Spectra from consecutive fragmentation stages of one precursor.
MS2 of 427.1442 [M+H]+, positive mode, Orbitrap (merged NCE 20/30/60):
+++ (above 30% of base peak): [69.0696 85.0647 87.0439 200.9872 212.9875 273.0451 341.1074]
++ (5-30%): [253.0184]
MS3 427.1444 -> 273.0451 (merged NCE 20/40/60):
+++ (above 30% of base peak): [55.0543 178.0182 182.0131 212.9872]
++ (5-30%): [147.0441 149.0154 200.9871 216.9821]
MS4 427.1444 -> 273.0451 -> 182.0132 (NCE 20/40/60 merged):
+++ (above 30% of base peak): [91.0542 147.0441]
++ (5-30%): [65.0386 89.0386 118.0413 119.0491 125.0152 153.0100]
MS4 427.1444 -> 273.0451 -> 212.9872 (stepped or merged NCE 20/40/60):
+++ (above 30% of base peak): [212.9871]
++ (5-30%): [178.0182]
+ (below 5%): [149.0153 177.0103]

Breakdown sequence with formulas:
C22H29Cl2O4+ -(C9H14O2)-> C13H15Cl2O2+ -(C4H8Cl)-> C9H7ClO2+
C22H29Cl2O4+ -(C9H14O2)-> C13H15Cl2O2+ -(C3H8O)-> C10H7Cl2O+
- Which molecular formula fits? C22H28Cl2O4
- Which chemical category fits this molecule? Indanes / Indanones
- What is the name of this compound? DCPIB
- Identify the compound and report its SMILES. CCCCC1(C2CCCC2)Cc2cc(OCCCC(=O)O)c(Cl)c(Cl)c2C1=O
